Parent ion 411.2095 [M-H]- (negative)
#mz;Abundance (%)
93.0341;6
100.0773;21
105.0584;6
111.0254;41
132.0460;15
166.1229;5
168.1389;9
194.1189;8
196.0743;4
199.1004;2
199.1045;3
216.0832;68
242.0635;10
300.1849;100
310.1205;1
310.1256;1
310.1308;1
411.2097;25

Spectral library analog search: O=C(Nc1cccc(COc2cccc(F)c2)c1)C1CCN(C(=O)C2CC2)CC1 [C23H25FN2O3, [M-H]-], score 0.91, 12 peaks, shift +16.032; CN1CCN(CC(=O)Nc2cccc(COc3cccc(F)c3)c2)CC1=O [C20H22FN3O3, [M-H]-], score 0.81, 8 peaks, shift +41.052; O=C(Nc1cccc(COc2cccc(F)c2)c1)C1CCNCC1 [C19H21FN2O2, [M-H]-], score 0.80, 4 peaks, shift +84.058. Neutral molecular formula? C24H29FN2O3. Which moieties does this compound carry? amide, benzene ring, piperidine, aryl fluoride. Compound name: 1-(2,2-dimethylpropanoyl)-N-{3-[(3-fluorophenoxy)methyl]phenyl}piperidine-4-carboxamide. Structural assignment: c1cc(COc2cccc(F)c2)cc(NC(=O)C2CCN(C(=O)C(C)(C)C)CC2)c1. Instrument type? Bruker timsTOF Pro 2. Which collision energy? 40 eV. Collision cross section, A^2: 215.2.
